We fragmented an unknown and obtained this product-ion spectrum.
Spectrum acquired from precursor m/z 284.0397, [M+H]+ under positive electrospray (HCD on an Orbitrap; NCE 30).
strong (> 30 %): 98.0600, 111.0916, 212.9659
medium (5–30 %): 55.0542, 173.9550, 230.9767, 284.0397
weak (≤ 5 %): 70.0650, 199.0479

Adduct [M+H]+ -> M = 284.0397 - 1.0073 = 283.0324 Da
Allowing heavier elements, C11H14BrN3O fits at +1.4 ppm (RDBE 6).
Explained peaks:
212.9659 C7H6BrN2O+, loss of pyrrolidine (C4H9N)
111.0916 C6H11N2+, loss of C5H4BrNO
98.0600 C5H8NO+, loss of C6H7BrN2
55.0542 C4H7+, loss of C7H8BrN3O
Verdict: C1CCCN1C(=O)N(C)c1ccc(Br)cn1 (formula C11H14BrN3O).
